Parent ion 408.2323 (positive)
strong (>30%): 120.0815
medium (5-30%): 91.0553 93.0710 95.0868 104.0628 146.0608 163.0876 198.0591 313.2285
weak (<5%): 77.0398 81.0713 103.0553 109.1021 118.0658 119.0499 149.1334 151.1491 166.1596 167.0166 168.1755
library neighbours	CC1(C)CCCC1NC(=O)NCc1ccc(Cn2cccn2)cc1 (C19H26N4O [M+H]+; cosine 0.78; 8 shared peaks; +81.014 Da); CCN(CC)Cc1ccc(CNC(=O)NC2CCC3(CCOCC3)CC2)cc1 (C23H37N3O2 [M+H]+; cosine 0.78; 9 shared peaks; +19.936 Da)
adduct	[M+H]+
neutral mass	407.2243
formula	C21H33N3O3S
smiles	N(C)S(=O)(=O)Cc1ccc(CNC(=O)NC2CCC3(CCCCC3)CC2)cc1
name	3-({4-[(methylsulfamoyl)methyl]phenyl}methyl)-1-{spiro[5.5]undecan-3-yl}urea
instrument	Bruker timsTOF Pro 2
collision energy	40 eV
ccs	197.4
